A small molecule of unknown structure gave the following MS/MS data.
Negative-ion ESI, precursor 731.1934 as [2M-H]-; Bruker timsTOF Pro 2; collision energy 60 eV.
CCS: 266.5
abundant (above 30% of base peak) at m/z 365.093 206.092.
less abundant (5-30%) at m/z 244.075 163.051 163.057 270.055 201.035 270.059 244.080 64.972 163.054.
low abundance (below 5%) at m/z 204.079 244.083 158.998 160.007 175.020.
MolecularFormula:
C15H18N4O5S
Predicted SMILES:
Cc1noc(C)c1S(=O)(=O)N1CCN(C(=O)c2ccc(O)nc2)CC1
Substance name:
5-{4-[(3,5-dimethyl-1,2-oxazol-4-yl)sulfonyl]piperazine-1-carbonyl}pyridin-2-ol
